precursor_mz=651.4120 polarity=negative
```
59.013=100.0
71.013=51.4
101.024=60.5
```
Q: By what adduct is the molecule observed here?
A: [M-H]-
Q: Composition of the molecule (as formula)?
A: C36H60O10
Q: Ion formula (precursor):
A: C36H59O10-
Q: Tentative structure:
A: C1CC2C(C(C)(O)C(=O)O)CCC2(C)C2CCC3C4(C)CCC(O)C(C)(COC5OC(CO)C(O)C(O)C5O)C4CCC3(C)C12C
Q: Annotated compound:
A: Fumihopaside A
Q: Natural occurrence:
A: Aspergillus fumigatus
Q: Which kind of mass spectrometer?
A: Orbitrap ID-X
Q: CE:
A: NCE 60%
